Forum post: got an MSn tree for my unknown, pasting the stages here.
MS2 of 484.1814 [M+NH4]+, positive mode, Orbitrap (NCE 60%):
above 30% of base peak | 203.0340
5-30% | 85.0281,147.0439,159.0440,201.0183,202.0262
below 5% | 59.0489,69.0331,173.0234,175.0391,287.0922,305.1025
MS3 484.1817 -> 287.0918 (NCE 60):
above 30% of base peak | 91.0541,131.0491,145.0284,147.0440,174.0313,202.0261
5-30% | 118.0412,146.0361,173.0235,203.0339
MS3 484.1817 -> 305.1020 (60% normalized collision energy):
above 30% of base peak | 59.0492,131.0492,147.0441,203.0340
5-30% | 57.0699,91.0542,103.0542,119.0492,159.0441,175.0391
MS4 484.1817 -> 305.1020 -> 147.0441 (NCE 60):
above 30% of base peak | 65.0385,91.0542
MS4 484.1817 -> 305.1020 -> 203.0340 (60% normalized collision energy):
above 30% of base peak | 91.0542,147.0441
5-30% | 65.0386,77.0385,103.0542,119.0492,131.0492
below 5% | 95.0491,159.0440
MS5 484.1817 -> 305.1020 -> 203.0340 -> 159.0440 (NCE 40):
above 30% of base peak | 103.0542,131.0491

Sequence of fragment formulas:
C22H30NO11+ -(C6H15NO6)-> C16H15O5+
C22H30NO11+ -(C6H13NO5)-> C16H17O6+ -(C5H10O2)-> C11H7O4+ -(CO2)-> C10H7O2+
Write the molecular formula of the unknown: C22H26O11. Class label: Furanocoumarins. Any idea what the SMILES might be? CC(C)(OC1OC(CO)C(O)C(O)C1O)C(O)COc1c2ccoc2cc2oc(=O)ccc12.
